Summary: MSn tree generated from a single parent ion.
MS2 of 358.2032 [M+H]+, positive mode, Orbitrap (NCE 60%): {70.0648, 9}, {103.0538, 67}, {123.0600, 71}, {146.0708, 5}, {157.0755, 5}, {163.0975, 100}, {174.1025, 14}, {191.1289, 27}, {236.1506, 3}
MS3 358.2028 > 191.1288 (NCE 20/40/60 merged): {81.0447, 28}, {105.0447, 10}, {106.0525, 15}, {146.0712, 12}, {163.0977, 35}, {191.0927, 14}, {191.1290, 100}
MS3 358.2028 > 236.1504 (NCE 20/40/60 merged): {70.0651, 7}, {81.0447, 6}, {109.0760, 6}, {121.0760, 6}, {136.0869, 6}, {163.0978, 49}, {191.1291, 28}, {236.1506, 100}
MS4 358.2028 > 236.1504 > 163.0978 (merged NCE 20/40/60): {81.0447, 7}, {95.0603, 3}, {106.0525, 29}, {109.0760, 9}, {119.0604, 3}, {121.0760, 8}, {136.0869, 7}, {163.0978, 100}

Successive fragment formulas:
C19H25FN5O+ -(C9H10FNO)-> C10H15N4+
C19H25FN5O+ -(C8H7F)-> C11H18N5O+ -(C3H7NO)-> C8H11N4+
formula	C19H24FN5O
smiles	Cc1nc(C(N)=O)nc(N2CCC(NC(C)c3ccccc3F)C2)c1C
